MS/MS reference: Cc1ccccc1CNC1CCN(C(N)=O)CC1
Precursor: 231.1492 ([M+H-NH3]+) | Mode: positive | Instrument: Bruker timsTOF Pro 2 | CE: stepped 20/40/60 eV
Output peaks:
>30% at m/z 105.070.
5-30% at m/z 77.038,79.054,103.054,231.150.
Collision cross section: 151.0
